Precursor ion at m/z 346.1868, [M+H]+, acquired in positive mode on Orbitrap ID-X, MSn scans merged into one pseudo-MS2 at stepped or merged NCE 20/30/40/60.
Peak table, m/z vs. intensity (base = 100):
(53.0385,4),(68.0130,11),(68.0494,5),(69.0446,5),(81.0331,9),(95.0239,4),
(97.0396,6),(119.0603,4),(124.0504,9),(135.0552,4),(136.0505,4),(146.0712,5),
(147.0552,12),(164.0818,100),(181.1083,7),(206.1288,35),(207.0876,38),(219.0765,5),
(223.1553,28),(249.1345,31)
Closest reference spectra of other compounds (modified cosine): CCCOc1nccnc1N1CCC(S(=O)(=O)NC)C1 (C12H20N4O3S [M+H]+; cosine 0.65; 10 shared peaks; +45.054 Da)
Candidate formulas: C17H23N5O3 (-1.6 ppm), C12H26F3N5OS (-4.3 ppm), C11H28ClN5O5 (+4.7 ppm), C14H24FN5O4 (-5.0 ppm); 20 CHNOPSFCl formulas within 5 ppm
Neutral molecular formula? C17H23N5O3
Give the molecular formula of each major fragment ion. 207.0876 C9H11N4O2+; 206.1288 C11H16N3O+; 164.0818 C8H10N3O+
What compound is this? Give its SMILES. CCCOc1nccnc1N1CCC(NC(=O)NCc2ccco2)C1
Assigned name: 1-[(FURAN-2-YL)METHYL]-3-[1-(3-PROPOXYPYRAZIN-2-YL)PYRROLIDIN-3-YL]UREA
